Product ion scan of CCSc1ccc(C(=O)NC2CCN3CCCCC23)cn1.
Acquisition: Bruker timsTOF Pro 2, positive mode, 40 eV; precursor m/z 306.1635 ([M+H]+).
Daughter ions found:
strong | 124.1125 [C8H14N+] 166.0325 [C8H8NOS+]
medium | 96.0811 [C6H10N+] 110.0062 [C5H4NS+] 122.0969 [C8H12N+] 138.0013 [C6H4NOS+]
weak | 306.1640 [C16H24N3OS+]
CCS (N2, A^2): 179.3
